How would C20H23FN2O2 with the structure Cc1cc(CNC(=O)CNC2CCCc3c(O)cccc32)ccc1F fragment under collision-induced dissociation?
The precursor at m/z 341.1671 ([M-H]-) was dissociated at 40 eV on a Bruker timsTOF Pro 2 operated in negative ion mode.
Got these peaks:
109.047 26 C7H6F-
119.051 11 C8H7O-
138.073 4 C8H9FN-
143.051 10 C10H7O-
145.066 43 C10H9O-
147.079 7
147.083 11
160.077 47 C10H10NO-
164.050 6
180.083 25 C10H11FNO-
195.094 100 C10H12FN2O-
